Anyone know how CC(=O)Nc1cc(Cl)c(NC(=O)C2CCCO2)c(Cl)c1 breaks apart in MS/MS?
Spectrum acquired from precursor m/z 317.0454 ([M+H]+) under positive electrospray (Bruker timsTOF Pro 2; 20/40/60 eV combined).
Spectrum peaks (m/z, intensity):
big peaks (> 30 %):
219.010 [C8H9Cl2N2O+]
mid-size peaks (5–30 %):
71.049 [C4H7O+] 141.022 [C6H6ClN2+] 142.030 184.040 [C11H6NO2+]
small peaks (≤ 5 %):
174.983 [C6H5Cl2N2+] 176.999 [C6H7Cl2N2+]
CCS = 169.0
